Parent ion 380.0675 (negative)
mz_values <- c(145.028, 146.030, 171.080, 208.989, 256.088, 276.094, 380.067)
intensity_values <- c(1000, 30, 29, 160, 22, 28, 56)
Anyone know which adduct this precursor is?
[M-H]-
Exact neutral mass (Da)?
381.0759
Candidate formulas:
C16H25Cl2NOS2 (-1.8 ppm), C17H14F3N3O2S (-2.9 ppm), C10H25ClN3O4PS2 (+9.2 ppm); 156 CHNOPSFCl formulas within 10 ppm
Composition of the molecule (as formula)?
C17H14F3N3O2S
Fragment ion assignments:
208.989 C7H4F3O2S-, 145.028 C7H4F3-
Elucidated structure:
Cc1ccccc1-c1cc(NS(=O)(=O)c2ccccc2C(F)(F)F)[nH]n1
Compound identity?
N-[3-(2-methylphenyl)-1H-pyrazol-5-yl]-2-(trifluoromethyl)benzene-1-sulfonamide
Instrument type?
Bruker timsTOF Pro 2
CE:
40 eV
Collision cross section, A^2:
181.7
